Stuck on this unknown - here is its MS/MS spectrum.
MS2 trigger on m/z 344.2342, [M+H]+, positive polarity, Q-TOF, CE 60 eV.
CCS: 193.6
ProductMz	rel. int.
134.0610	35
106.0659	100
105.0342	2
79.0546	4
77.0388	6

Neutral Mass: 343.2260
Precursor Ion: C20H30N3O2+
Fragments: 134.0610 C8H8NO+; 106.0659 C7H8N+; 79.0546 C6H7+; 77.0388 C6H5+
Diagnostic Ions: 105.0342 = benzoyl; 77.0388 = phenyl
Formula: C20H29N3O2
Rdbe: 8
Groups: amide; tertiary amine; benzene ring; piperidine
Smiles: NC(=O)c1ccc(CN2CCCC(C(=O)NC3CCCCC3)C2)cc1
